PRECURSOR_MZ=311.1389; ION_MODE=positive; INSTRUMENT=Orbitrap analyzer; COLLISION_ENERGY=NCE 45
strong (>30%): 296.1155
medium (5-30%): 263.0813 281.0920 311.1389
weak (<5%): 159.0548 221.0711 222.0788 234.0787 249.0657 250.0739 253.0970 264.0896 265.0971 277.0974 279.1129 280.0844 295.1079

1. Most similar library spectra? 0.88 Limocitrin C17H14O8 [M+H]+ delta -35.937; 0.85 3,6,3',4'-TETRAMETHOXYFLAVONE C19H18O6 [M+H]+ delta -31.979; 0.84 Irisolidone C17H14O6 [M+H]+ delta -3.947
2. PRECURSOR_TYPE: [M+H]+
3. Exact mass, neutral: 310.1317
4. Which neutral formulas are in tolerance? C18H18N2O3 (-0.4 ppm), C10H20ClFN6O2 (-1.3 ppm), C11H18N8OS (-2.6 ppm); 20 CHNOPSFCl formulas within 5 ppm
5. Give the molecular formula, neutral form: C18H18N2O3
6. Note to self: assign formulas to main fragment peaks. 296.1155 C17H16N2O3+; 295.1079 C17H15N2O3+; 281.0920 C16H13N2O3+; 263.0813 C16H11N2O2+; 249.0657 C15H9N2O2+
7. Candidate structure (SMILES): COc1ccc(-c2ccnc3c(OC)ccc(N)c23)cc1OC
